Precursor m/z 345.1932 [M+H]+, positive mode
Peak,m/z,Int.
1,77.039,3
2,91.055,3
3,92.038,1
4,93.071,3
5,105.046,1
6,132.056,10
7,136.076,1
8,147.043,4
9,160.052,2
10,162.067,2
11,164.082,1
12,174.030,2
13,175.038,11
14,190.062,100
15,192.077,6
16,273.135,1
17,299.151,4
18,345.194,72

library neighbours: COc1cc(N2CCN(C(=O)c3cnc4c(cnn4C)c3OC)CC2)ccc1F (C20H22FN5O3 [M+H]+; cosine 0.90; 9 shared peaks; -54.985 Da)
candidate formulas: C15H25FN4O4 (-0.2 ppm), C18H24N4O3 (+3.1 ppm), C12H25N8O2P (+6.1 ppm), C12H29FN4O4S (-10.0 ppm); 41 CHNOPSFCl formulas within 10 ppm
formula: C18H24N4O3
fragments: 192.077 C9H10N3O2+; 190.062 C9H8N3O2+; 132.056 C7H6N3+
smiles: CCOC1CC2(CCN(C(=O)c3cnc4c(cnn4C)c3OC)C2)C1
instrument: Bruker timsTOF Pro 2
collision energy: stepped 20/40/60 eV
ccs: 187.3
